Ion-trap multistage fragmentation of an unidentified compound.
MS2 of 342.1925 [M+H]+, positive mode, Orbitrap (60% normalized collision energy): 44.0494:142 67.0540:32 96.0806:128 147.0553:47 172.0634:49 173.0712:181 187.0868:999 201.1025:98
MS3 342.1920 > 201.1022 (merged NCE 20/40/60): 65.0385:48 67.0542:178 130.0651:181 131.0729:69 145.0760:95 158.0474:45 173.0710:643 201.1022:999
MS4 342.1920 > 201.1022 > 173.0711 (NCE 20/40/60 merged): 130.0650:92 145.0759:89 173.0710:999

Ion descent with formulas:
C18H24N5O2+ -(C6H11N3O)-> C12H13N2O+ -(C2H4)-> C10H9N2O+
MolecularFormula: C18H23N5O2. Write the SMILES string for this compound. CC(C)c1noc(CN2CCC(n3c(=O)[nH]c4ccccc43)CC2)n1.
